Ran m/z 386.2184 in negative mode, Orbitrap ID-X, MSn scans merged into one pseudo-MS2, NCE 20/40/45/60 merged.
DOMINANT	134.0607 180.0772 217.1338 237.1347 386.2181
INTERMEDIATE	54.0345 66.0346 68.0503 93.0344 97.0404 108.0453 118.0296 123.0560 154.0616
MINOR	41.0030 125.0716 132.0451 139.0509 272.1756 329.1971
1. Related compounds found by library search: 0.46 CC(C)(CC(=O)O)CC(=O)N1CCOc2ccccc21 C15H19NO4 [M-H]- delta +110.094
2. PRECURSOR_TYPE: [M-H]-
3. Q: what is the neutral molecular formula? C20H29N5O3
4. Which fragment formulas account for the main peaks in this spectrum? 237.1347 C11H17N4O2-; 217.1338 C13H17N2O-; 180.0772 C8H10N3O2-; 154.0616 C6H8N3O2-; 134.0607 C8H8NO-; 123.0560 C6H7N2O-; 66.0346 C4H4N-; 54.0345 C3H4N-
5. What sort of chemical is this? Organoheterocyclic compounds > Diazinanes > Piperazines
6. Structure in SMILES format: COc1ccccc1N1CCN(CCCNc2cc(=O)n(C)c(=O)n2C)CC1
7. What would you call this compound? urapidil
